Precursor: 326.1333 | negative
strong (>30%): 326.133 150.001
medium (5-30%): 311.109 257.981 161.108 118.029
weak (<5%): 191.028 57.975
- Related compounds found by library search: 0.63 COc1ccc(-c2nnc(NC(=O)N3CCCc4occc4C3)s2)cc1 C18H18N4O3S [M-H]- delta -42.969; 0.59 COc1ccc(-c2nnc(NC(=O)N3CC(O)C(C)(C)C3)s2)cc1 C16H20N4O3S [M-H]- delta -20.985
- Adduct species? [M-H]-
- Best-fit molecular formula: C18H21N3OS
- Note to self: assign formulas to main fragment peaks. 311.109 C17H17N3OS-, 161.108 C10H13N2-, 150.001 C7H4NOS-
- Substructure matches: methoxy; aniline nitrogen; benzene ring; piperazine
- Annotated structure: COc1ccc(NC(=S)N2CCN(c3ccccc3)CC2)cc1
- MS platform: Orbitrap ID-X
- Which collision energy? merged NCE 20/30/45/60
